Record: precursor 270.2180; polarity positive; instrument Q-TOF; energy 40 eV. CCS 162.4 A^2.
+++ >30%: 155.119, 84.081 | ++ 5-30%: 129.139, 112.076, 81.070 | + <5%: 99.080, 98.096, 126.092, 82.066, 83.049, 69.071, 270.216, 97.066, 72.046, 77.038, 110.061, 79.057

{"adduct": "[M+H]+", "neutral_mass": "269.2103", "precursor_ion": "C14H28N3O2+", "fragments": "155.119 C8H15N2O+; 129.139 C7H17N2+; 84.081 C5H10N+", "formula": "C14H27N3O2", "rdbe": "3", "groups": "tertiary amine; urea; pyrrolidine", "smiles": "CC(NC(=O)N1CCC(CN(C)C)C1)C1CCOC1", "name": "3-[(dimethylamino)methyl]-N-[1-(oxolan-3-yl)ethyl]pyrrolidine-1-carboxamide"}
